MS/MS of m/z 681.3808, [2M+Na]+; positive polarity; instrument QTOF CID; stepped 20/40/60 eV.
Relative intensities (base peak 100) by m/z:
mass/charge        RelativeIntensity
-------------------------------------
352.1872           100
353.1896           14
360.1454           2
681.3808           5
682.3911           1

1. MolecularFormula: C16H23N7O
2. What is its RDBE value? 9
